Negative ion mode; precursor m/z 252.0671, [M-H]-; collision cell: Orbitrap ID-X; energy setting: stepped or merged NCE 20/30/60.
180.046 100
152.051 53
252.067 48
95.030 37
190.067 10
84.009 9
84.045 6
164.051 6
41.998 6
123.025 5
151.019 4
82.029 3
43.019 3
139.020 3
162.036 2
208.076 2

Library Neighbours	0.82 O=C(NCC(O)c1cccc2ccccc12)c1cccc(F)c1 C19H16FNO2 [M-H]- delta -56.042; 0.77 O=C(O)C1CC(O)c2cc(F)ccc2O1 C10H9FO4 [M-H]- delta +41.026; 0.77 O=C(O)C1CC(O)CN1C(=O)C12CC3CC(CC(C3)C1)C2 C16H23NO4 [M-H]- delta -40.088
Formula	C12H12FNO4
Fragments	190.067 C11H9FNO-; 123.025 C7H4FO-; 95.030 C6H4F-; 84.045 C4H6NO-; 84.009 C3H2NO2-; 82.029 C4H4NO-; 41.998 CNO-
Rdbe	7
Smiles	c1cc(C(=O)N2CC(O)CC2C(=O)O)ccc1F
